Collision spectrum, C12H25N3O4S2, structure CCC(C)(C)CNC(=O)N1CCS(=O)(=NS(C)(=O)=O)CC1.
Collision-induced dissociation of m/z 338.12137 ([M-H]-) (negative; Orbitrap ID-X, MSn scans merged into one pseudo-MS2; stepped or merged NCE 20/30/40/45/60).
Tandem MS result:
[61.97050, 1000] (NOS-)
[140.95605, 930] (CH3NO3S2-)
[78.97337, 561]
[93.99671, 552]
[211.02133, 522] (C5H11N2O3S2-)
[63.96238, 355] (O2S-)
[78.98584, 103] (CH3O2S-)
[338.12106, 98] (C12H24N3O4S2-)
